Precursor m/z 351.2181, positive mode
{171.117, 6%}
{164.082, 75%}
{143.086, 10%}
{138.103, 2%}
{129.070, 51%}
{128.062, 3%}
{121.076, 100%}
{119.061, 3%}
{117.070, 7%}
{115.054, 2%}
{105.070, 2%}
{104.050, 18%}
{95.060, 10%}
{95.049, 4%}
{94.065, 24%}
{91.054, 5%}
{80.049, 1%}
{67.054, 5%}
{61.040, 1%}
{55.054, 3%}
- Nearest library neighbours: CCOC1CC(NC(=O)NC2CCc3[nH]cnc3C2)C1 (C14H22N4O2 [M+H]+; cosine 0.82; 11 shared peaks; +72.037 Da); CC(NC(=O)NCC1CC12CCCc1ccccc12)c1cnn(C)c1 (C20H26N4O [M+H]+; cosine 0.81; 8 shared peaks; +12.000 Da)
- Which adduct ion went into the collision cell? [M+H]+
- Candidate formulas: C21H26N4O (+0.5 ppm), C17H31FO6 (+1.0 ppm), C19H31N2O2P (-4.3 ppm), C11H27FN10S (-4.8 ppm); 16 CHNOPSFCl formulas within 5 ppm
- Provide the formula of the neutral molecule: C21H26N4O
- What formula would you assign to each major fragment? 164.082 C8H10N3O+; 143.086 C11H11+; 129.070 C10H9+; 121.076 C7H9N2+; 117.070 C9H9+; 104.050 C7H6N+; 95.060 C5H7N2+; 94.065 C6H8N+
- Functional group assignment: urea, benzene ring, imidazole
- SMILES: O=C(NC1CCc2nc[nH]c2C1)NC1C2CCC1Cc1ccccc1C2
- Which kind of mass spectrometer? Orbitrap ID-X
- Which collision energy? 60% (normalized)
